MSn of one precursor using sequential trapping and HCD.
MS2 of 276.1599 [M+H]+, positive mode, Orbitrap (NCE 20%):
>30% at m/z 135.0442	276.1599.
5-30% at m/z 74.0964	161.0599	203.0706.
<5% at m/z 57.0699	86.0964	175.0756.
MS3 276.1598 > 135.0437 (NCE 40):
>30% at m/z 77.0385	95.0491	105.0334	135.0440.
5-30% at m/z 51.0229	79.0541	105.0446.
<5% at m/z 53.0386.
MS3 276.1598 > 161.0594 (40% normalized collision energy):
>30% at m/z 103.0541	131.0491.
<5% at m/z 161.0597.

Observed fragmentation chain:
C16H22NO3+ -(C8H15NO)-> C8H7O2+
C16H22NO3+ -(C6H13NO)-> C10H9O2+
formula	C16H21NO3
class	Organoheterocyclic compounds / Benzodioxoles
name	4,5-Dihydropiperlonguminine
smiles	c1cc(CCC=CC(=O)NCC(C)C)cc2c1OCO2
